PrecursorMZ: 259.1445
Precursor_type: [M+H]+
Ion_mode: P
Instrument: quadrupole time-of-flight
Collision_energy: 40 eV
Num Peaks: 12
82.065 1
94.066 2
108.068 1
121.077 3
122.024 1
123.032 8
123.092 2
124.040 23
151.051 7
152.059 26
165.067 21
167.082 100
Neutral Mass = 258.1368
Precursor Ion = C15H19N2O2+
Fragments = 167.082 C8H11N2O2+; 165.067 C8H9N2O2+; 152.059 C7H8N2O2+; 151.051 C7H7N2O2+; 124.040 C6H6NO2+; 123.032 C6H5NO2+
Formula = C15H18N2O2
Rdbe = 8
Groups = ester, pyridine, alkyne
Smiles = C#CCC(OC(=O)c1ccnc(N(C)C)c1)C1CC1
Name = 1-cyclopropylbut-3-yn-1-yl 2-(dimethylamino)pyridine-4-carboxylate
